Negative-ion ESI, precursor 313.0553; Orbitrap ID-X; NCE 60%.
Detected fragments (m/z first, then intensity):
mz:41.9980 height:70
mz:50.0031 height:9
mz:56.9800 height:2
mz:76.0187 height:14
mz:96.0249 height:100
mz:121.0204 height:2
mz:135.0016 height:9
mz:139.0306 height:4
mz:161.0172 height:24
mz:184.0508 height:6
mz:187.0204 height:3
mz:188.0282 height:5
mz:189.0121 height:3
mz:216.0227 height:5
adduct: [M-H]-
neutral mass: 314.0638
formula: C15H11FN4OS
groups: amide; pyridine; thiophene; aryl fluoride
smiles: O=C(NCc1nccnc1-c1ccsc1)c1cncc(F)c1
